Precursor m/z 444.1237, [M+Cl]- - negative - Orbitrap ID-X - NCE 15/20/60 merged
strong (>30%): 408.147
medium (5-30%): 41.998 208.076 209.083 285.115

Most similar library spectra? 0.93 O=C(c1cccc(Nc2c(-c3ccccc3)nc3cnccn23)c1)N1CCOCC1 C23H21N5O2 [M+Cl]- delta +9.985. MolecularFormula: C24H19N5O2. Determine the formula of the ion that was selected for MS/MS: C24H19ClN5O2-. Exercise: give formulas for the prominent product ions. 408.147 C24H18N5O2-; 285.115 C18H13N4-; 209.083 C12H9N4-. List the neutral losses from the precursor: ClH (hydrogen chloride) to 408.147. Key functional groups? amide; aniline nitrogen; benzene ring; furan; imidazole. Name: N-[(FURAN-2-YL)METHYL]-3-({2-PHENYLIMIDAZO[1,2-A]PYRAZIN-3-YL}AMINO)BENZAMIDE. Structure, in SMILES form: O=C(NCc1ccco1)c1cccc(Nc2c(-c3ccccc3)nc3cnccn23)c1.
